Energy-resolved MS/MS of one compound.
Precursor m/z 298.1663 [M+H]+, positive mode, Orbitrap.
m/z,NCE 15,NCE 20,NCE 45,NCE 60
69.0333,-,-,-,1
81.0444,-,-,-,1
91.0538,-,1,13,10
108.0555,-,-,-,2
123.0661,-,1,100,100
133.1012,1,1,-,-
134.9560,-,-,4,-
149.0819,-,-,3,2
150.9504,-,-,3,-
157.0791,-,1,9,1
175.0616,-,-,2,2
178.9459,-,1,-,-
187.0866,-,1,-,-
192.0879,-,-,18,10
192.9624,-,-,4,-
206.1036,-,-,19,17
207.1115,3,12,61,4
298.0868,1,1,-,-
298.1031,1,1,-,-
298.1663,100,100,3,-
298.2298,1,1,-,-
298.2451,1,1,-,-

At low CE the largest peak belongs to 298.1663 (C16H20N5O+); by high CE, 123.0661 (C5H7N4+) is largest.
1. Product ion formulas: 207.1115 C9H13N5O+; 206.1036 C9H12N5O+; 192.0879 C8H10N5O+; 123.0661 C5H7N4+; 91.0538 C7H7+
2. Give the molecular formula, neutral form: C16H19N5O
3. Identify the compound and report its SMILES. c1ccc(CC(C)(C)c2nc(-c3cnn(C)c3N)no2)cc1
